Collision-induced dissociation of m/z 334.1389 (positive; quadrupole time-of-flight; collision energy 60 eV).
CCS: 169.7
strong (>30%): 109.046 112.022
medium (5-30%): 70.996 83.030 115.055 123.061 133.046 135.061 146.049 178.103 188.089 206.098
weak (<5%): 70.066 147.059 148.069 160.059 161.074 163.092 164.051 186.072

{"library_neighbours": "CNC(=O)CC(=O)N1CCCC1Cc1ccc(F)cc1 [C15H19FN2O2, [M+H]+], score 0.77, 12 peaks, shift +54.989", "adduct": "[M+H]+", "neutral_mass": "333.1311", "formula": "C17H20FN3OS", "precursor_ion": "C17H21FN3OS+", "fragments": "206.098 C12H13FNO+; 188.089 C12H11FN+; 178.103 C11H13FN+; 164.051 C9H7FNO+; 135.061 C9H8F+; 133.046 C9H6F+; 123.061 C8H8F+; 109.046 C7H6F+", "rdbe": "9", "smiles": "Cc1nc(CNC(=O)N2CCCC2Cc2cccc(F)c2)cs1"}
